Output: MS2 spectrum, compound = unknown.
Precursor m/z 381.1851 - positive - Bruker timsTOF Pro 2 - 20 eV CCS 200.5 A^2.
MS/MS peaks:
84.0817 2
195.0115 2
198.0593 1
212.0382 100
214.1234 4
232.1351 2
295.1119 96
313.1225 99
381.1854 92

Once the [M+H]+ adduct is accounted for, M = 381.1851 - 1.0073 = 380.1778 Da.
Mass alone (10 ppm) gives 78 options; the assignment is C19H28N2O4S, error +2.2 ppm, RDBE 7.
Given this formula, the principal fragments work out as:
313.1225 C14H21N2O4S+, loss of C5H8
295.1119 C14H19N2O3S+, loss of C5H10O
214.1234 C14H16NO+, loss of C5H13NO3S
212.0382 C9H10NO3S+, loss of C10H19NO
Identified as Cc1cc(C(=O)N2CCC(OC3CCCC3)CC2)cc(S(N)(=O)=O)c1C (molecular formula C19H28N2O4S).
